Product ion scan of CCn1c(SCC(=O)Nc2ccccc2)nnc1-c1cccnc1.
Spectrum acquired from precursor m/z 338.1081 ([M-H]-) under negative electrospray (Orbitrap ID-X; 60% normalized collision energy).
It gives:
mz = 57.9751 abundance = 32 assignment = CNS-
mz = 69.0452 abundance = 18
mz = 145.0511 abundance = 4 assignment = C7H5N4-
mz = 148.0092 abundance = 5
mz = 160.0620 abundance = 3
mz = 173.0824 abundance = 37 assignment = C9H9N4-
mz = 176.0154 abundance = 30
mz = 177.0231 abundance = 100 assignment = C7H5N4S-
mz = 205.0543 abundance = 91 assignment = C9H9N4S-
mz = 236.0931 abundance = 20
